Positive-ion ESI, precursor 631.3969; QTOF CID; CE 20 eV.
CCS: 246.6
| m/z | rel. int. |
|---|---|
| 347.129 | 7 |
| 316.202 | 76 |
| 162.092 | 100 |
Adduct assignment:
[2M+H]+
Molecular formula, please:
C18H25N3O2
Determine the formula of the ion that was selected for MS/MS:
C36H51N6O4+
Fragmentation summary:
316.202 C18H26N3O2+; 162.092 C10H12NO+
Annotated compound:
2-cyclobutyl-N-[(2S,3R)-2-cyclopropyl-6-oxopiperidin-3-yl]-1-methyl-1H-pyrrole-3-carboxamide
Structure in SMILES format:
Cn1ccc(C(=O)NC2CCC(=O)NC2C2CC2)c1C1CCC1
